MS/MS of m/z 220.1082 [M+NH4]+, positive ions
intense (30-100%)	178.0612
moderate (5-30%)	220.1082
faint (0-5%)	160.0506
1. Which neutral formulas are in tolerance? C11H10N2O2 (+0.7 ppm), C8H14ClF3 (+3.8 ppm), C6H13F3N2S (-3.9 ppm), C8H11FN2O3 (-4.9 ppm), C6H11ClN6 (+5.0 ppm)
2. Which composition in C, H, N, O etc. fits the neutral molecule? C11H10N2O2
3. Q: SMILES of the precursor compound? Cc1nc2ccc(C(=O)O)cc2nc1C
4. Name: 2,3-dimethylquinoxaline-6-carboxylic acid
5. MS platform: Orbitrap ID-X
6. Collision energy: 30% (normalized)
